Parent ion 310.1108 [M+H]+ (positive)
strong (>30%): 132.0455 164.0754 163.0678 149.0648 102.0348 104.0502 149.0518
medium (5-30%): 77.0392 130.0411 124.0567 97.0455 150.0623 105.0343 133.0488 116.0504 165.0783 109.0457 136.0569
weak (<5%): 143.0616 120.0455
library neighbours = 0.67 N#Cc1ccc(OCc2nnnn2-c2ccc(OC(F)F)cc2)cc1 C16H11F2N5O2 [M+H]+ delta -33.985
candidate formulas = C10H20ClN5O2S (+2.9 ppm), C16H12FN5O (+3.0 ppm), C11H19NO9 (-8.0 ppm); 40 CHNOPSFCl formulas within 10 ppm
formula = C16H12FN5O
groups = nitrile, benzene ring, aryl fluoride
smiles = Cc1ccc(F)c(-n2nnnc2COc2ccccc2C#N)c1
instrument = Bruker timsTOF Pro 2
collision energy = 40 eV
ccs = 168.3
